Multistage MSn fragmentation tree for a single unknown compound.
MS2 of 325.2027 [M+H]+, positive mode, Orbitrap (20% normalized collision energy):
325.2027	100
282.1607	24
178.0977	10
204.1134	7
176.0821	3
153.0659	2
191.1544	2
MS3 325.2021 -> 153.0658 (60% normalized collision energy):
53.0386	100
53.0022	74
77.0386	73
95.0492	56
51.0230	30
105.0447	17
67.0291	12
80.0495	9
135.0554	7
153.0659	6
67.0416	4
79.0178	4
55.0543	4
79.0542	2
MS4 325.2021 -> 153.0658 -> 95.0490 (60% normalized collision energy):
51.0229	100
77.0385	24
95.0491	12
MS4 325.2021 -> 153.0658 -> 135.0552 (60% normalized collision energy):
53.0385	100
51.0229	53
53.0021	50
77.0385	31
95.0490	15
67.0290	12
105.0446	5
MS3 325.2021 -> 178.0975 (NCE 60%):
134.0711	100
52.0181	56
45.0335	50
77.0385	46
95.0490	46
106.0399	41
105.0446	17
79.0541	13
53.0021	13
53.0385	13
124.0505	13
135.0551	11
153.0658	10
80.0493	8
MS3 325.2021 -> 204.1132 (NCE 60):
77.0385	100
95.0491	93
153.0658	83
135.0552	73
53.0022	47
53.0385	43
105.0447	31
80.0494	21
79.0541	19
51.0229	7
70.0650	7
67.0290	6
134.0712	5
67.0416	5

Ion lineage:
C19H25N4O+ -(C10H13N)-> C9H12N3O+
C19H25N4O+ -(C8H11N)-> C11H14N3O+
Formula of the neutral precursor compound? C19H24N4O
Any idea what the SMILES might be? Cc1cccc(N2CCN(C(=O)c3cc(C4CC4)[nH]n3)CC2)c1C
Name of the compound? 1-(3-CYCLOPROPYL-1H-PYRAZOLE-5-CARBONYL)-4-(2,3-DIMETHYLPHENYL)PIPERAZINE
